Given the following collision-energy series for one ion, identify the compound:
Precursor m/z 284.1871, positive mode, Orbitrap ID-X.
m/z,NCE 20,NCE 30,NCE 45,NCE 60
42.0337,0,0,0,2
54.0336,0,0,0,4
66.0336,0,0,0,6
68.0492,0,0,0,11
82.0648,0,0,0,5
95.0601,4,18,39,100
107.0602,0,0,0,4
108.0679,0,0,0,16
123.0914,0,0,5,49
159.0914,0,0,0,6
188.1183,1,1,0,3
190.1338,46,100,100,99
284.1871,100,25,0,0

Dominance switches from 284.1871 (C16H22N5+) to 95.0601 (C5H7N2+) across the collision energy range.
{"adduct": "[M+H]+", "formula": "C16H21N5", "smiles": "C1(c2nc3c(c(N(C)Cc4cn[nH]c4C)n2)CCC3)CC1"}
